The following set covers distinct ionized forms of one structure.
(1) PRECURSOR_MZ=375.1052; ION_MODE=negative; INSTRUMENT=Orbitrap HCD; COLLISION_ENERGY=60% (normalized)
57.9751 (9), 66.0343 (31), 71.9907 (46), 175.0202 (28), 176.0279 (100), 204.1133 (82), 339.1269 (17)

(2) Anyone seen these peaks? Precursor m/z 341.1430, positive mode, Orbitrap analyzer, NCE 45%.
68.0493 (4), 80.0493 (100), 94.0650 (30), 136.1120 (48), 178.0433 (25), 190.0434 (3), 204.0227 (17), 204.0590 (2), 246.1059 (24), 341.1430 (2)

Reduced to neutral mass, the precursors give 340.1358 from 375.1052 as [M+Cl]-; 340.1357 from 341.1430 as [M+H]+.
Question: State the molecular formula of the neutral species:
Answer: C18H20N4OS
Question: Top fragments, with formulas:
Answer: from the [M+H]+ precursor, 246.1059 C13H16N3S+, 178.0433 C8H8N3S+, 136.1120 C9H14N+, 94.0650 C6H8N+, 80.0493 C5H6N+
Question: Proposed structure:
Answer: CC(C)CC(C(=O)Nc1nc(-c2cccnc2)cs1)n1cccc1
